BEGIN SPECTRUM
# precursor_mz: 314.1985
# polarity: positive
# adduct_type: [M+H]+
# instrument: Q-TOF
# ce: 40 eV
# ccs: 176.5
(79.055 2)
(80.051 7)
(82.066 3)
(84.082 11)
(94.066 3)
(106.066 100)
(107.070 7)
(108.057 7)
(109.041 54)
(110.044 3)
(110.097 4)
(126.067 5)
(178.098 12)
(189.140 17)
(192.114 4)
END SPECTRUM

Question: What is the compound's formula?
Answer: C17H23N5O
Question: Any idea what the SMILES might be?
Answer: CC(c1ccncc1)N1CCC(NC(=O)c2cn(C)cn2)CC1
